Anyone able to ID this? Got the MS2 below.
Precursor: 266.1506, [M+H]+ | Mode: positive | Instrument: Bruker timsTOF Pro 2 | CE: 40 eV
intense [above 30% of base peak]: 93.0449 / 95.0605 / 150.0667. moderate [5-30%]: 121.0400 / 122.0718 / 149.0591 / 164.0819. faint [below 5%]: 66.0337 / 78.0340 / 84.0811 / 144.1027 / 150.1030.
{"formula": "C13H19N3O3", "smiles": "CCC(C)N(CC(=O)OC)C(=O)c1ccnc(C)n1"}
